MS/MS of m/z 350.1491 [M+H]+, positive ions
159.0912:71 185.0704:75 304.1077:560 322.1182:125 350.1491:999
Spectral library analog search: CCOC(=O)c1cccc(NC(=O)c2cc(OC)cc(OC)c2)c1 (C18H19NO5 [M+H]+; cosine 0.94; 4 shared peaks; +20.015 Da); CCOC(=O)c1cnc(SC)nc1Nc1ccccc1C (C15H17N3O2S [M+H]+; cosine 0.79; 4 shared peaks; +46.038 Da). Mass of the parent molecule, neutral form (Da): 349.1426. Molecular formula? C20H19N3O3. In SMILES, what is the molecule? c1ccc(-n2nc(C)cc2C(=O)Nc2cccc(C(=O)OCC)c2)cc1. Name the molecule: ETHYL 3-(3-METHYL-1-PHENYL-1H-PYRAZOLE-5-AMIDO)BENZOATE. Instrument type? Orbitrap ID-X. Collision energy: NCE 20.
